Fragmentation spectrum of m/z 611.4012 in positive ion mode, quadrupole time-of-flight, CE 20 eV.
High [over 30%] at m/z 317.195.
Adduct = [2M+Na]+
Formula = C15H26N4O2
